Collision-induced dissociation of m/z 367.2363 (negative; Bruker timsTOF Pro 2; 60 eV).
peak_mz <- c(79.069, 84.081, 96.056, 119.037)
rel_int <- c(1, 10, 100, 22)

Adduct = [M+HCOO]-
Candidate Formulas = C17H30N4O2 (+3.8 ppm), C16H34O6 (+7.9 ppm), C10H27FN10O (+8.6 ppm); 11 CHNOPSFCl formulas within 10 ppm
Formula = C17H30N4O2
Smiles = CC(C)Cn1ccnc1CNC(=O)NC1CC(C)(C)OC1(C)C
